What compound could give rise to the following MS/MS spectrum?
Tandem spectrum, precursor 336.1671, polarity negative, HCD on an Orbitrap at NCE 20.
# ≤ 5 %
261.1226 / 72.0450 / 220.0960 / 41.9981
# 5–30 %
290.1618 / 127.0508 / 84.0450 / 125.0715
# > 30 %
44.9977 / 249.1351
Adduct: [M+HCOO]-
Formula: C14H21N5O2
Smiles: CCc1onc(C)c1NC(=O)NCc1c(C)nn(C)c1C
